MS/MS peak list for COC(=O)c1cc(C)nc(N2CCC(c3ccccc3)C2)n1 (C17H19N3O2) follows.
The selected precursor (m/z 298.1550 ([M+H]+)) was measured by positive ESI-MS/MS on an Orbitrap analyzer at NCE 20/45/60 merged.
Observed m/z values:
Product m/z,RA
79.029,14
91.054,37
108.055,16
120.055,32
131.085,73
180.077,16
238.134,22
298.155,100
